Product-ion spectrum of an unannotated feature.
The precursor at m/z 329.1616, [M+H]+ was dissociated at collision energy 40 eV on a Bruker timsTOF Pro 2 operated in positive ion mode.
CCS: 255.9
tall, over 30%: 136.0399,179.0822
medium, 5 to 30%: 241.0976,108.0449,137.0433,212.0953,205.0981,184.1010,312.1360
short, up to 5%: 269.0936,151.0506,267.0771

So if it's [M+H]+, the molecule itself is 329.1616 - 1.0073 = 328.1543 Da.
Formula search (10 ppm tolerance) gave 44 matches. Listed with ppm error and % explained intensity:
C10H20N10OS +0.3 ppm, 95%
C17H20N4O3 +2.4 ppm, 95%
C11H21N8O2P +5.5 ppm, 97%
Rather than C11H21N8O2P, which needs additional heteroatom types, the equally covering C17H20N4O3 is selected (+2.4 ppm, RDBE 10).
Main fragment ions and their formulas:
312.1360 C17H18N3O3+, loss of ammonia (H3N)
269.0936 C15H13N2O3+, loss of C2H8N2
241.0976 C14H13N2O2+, loss of C3H8N2O
212.0953 C13H12N2O+, loss of C4H9N2O2
205.0981 C11H13N2O2+, loss of C6H8N2O
184.1010 C12H12N2+, loss of C5H9N2O3
151.0506 C7H7N2O2+, loss of C10H14N2O
136.0399 C7H6NO2+, loss of C10H15N3O
108.0449 C6H6NO+, loss of C11H15N3O2
Answer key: N2-{4-[(dimethylcarbamoyl)methyl]phenyl}-1-methyl-1H-pyrrole-2,4-dicarboxamide (C17H20N4O3); SMILES CN(C)C(=O)Cc1ccc(NC(=O)c2cc(C(N)=O)cn2C)cc1
